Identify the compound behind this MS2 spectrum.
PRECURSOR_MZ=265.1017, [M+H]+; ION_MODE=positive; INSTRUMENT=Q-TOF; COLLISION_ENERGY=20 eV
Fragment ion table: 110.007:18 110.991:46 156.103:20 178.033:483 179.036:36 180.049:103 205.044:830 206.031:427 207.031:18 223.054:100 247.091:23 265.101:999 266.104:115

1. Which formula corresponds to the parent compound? C13H16N2O2S
2. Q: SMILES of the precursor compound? Cc1oc(-c2ccsc2)nc1CC(=O)NC(C)C
3. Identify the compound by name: 2-[5-methyl-2-(thiophen-3-yl)-1,3-oxazol-4-yl]-N-(propan-2-yl)acetamide
